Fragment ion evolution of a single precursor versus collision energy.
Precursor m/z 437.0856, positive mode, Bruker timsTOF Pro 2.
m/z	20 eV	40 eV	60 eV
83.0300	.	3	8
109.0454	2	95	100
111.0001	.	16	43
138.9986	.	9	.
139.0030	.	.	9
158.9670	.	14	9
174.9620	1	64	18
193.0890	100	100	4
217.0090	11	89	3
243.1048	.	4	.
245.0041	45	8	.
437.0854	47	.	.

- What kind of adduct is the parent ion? [M+H]+
- Identify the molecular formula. C19H18ClFN4O3S
- Top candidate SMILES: O=C(CCCS(=O)(=O)c1ccc(Cl)cc1)Nc1ncn(Cc2cccc(F)c2)n1
